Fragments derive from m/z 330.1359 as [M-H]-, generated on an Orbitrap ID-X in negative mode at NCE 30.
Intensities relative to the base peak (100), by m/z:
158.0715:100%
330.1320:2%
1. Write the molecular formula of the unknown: C19H17N5O
2. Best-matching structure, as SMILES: Cc1cc(-c2ccncc2)nn1CCNC(=O)c1cccc(C#N)c1
